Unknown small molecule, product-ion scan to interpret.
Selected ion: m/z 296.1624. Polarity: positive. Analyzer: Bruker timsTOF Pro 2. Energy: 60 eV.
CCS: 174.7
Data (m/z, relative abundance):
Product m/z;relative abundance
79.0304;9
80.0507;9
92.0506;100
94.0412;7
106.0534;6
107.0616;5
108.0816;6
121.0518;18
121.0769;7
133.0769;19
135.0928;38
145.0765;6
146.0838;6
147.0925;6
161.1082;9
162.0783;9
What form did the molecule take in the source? [M+H]+. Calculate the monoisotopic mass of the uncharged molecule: 295.1545. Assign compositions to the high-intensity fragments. 135.0928 C8H11N2+, 133.0769 C8H9N2+, 92.0506 C6H6N+. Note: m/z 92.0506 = C6H6N+. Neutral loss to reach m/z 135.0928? C7H7N5. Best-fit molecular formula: C15H17N7. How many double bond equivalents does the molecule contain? 11. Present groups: pyridine, piperazine. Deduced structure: Cc1cccc(N2CCN(c3ccc4nncn4n3)CC2)n1.
